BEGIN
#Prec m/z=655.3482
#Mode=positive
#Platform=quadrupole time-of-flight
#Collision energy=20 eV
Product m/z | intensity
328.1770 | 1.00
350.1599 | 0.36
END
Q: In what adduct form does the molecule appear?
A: [2M+H]+
Q: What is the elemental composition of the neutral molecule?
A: C17H21N5O2
Q: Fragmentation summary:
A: 328.1770 C17H22N5O2+
